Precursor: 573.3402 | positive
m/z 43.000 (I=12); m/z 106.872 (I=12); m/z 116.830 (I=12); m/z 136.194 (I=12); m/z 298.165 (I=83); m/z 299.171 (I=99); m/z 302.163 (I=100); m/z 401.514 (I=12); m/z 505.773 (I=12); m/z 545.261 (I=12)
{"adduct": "[2M+Na]+", "formula": "C14H21N5O", "instrument": "Bruker timsTOF Pro 2", "collision_energy": "20 eV", "ccs": "226.0"}
